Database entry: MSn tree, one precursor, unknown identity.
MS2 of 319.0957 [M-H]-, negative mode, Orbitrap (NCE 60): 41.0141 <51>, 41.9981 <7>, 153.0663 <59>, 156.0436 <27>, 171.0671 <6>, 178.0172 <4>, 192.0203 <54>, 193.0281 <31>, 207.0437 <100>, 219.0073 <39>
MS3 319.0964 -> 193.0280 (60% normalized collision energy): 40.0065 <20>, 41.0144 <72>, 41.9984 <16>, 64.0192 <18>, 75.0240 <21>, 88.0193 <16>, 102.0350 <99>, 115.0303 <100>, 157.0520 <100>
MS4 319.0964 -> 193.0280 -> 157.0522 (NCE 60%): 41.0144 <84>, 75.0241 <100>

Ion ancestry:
C15H16ClN4O2- -(C7H10O2)-> C8H6ClN4- -(ClH)-> C8H5N4-
1. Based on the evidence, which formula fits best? C15H17ClN4O2
2. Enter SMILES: Cn1nc(-c2ccccc2Cl)nc1NC(=O)C1CCOCC1
3. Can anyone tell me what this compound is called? N-[3-(2-chlorophenyl)-1-methyl-1H-1,2,4-triazol-5-yl]oxane-4-carboxamide
